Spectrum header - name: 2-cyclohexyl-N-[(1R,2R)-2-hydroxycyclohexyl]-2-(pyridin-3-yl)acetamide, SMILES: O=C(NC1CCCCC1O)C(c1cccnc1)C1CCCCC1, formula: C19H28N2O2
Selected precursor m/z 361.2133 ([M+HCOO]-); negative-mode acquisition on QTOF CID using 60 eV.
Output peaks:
BEGIN PEAKS
116.049 | 0.069
118.066 | 0.112
130.067 | 0.052
172.114 | 0.515
173.072 | 0.025
174.129 | 1.000
END PEAKS
